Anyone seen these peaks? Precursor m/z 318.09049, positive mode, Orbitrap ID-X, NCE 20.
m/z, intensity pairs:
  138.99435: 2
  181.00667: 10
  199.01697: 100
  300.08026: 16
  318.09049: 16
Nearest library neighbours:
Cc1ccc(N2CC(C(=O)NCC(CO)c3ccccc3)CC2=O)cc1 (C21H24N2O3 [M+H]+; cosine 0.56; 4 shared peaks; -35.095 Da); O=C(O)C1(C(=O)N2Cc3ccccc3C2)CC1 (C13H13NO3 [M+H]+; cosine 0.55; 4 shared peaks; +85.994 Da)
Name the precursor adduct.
[M+H]+
Neutral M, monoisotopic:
317.0834
Elemental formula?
C15H15N3O3S
Report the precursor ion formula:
C15H16N3O3S+
Major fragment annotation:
300.08026 C15H14N3O2S+, 181.00667 C7H5N2O2S+
Losses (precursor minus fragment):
H2O (water) to 300.08026
Enter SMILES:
CCOc1ccc(NC(=O)c2cnc3n(c2=O)CCS3)cc1
